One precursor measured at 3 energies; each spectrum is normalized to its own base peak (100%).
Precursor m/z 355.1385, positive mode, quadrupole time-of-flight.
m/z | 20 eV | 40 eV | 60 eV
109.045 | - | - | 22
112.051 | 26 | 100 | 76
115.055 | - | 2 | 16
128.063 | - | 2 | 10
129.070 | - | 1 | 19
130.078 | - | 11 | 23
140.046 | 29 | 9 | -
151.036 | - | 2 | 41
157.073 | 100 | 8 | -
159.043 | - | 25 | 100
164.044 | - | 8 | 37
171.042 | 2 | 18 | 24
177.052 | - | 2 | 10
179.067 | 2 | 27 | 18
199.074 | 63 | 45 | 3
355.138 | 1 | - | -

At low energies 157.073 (C5H9N4O2+) dominates the spectrum; 159.043 (C8H6F3+) does so at high energies.
Q: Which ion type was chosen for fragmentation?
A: [M+H]+
Q: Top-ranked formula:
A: C16H17F3N4O2
Q: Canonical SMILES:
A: Cn1cnn(CC(=O)NC2(c3cccc(C(F)(F)F)c3)CCC2)c1=O
Q: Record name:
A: 2-(4-methyl-5-oxo-4,5-dihydro-1H-1,2,4-triazol-1-yl)-N-{1-[3-(trifluoromethyl)phenyl]cyclobutyl}acetamide
